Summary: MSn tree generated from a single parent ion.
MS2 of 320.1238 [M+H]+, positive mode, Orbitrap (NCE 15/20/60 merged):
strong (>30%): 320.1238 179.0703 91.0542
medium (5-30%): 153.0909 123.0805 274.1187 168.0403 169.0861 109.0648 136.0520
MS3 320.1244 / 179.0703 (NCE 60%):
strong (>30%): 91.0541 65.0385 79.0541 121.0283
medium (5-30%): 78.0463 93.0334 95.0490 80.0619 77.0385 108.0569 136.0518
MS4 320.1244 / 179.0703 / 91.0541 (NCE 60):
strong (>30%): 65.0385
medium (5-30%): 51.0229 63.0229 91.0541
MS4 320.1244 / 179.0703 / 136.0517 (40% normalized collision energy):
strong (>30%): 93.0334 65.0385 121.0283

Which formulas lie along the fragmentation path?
C15H18N3O5+, minus C5H7N3O2 gives C10H11O3+, minus C3H4O3 gives C7H7+
C15H18N3O5+, minus C5H7N3O2 gives C10H11O3+, minus C2H3O gives C8H8O2+
Question: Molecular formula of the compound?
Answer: C15H17N3O5
Question: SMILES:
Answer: COc1cc(C(=O)Nc2cnn(CC(=O)O)c2)cc(OC)c1C
